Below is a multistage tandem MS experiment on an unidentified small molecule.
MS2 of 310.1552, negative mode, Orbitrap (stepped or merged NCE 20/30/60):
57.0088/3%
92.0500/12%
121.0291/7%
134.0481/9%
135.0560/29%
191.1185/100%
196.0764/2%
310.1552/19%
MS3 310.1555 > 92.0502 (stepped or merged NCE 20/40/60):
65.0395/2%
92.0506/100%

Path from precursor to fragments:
C18H20N3O2- -(C12H14N2O2)-> C6H6N-
Adduct: [M-H]-
Formula: C18H21N3O2
Smiles: CC(C)(C)N(NC(=O)Nc1ccccc1)C(=O)c1ccccc1
